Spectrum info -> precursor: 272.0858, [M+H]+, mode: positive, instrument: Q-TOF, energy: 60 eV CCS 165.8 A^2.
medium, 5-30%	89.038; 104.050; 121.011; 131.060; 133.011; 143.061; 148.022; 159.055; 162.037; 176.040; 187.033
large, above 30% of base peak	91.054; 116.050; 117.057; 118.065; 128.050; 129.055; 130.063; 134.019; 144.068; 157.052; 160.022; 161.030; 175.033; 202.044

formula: C14H13N3OS
name: 5-[2-(cyclopropylamino)-1,3-thiazol-4-yl]-2,3-dihydro-1H-indol-2-one
smiles: O=C1Cc2cc(-c3csc(NC4CC4)n3)ccc2N1
